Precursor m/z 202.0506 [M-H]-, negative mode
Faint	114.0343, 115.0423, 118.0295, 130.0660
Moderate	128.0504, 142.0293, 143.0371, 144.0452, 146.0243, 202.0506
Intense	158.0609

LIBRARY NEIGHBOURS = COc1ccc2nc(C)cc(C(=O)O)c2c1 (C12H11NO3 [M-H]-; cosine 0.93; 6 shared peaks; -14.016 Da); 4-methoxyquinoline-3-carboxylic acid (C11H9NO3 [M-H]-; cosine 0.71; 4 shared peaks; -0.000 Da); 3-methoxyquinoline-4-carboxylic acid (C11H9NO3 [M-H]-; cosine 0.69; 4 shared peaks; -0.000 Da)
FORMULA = C11H9NO3
FRAGMENTS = 158.0609 C10H8NO-; 143.0371 C9H5NO-; 128.0504 C9H6N-
CLASS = Organoheterocyclic compounds > Quinolines and derivatives > Quinoline carboxylic acids
SMILES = COc1ccc2nccc(C(=O)O)c2c1
NAME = Quininic acid
REPORTED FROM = Abutilon theophrasti
INSTRUMENT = Orbitrap ID-X
COLLISION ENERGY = merged NCE 15/20/60
